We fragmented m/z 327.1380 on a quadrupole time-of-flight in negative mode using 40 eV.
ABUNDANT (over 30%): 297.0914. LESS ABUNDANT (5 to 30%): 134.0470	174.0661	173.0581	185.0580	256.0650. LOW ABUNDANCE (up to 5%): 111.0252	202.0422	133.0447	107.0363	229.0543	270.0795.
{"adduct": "[M-H]-", "neutral_mass": "328.1448", "formula": "C16H17FN6O", "smiles": "COc1ccc(C(C)Nc2ncnc(-n3cccn3)c2N)cc1F"}
